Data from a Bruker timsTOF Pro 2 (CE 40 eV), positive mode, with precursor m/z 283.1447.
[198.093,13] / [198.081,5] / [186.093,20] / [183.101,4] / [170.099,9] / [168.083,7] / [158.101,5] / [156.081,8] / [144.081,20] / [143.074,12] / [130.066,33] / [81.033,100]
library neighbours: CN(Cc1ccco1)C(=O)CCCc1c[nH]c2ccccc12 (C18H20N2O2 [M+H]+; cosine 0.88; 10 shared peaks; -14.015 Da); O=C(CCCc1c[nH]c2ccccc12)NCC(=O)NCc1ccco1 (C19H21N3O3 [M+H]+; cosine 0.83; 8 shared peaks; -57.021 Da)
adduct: [M+H]+
neutral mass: 282.1368
candidate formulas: C8H20FN6O2P (+1.7 ppm), C17H18N2O2 (+2.1 ppm), C12H24FO4P (-7.8 ppm), C13H24ClFO3 (-8.4 ppm), C14H22N2O2S (-9.8 ppm); 23 CHNOPSFCl formulas within 10 ppm
formula: C17H18N2O2
groups: amide, benzene ring, indole, furan
smiles: C(CCC(=O)NCc1ccco1)c1c[nH]c2ccccc12
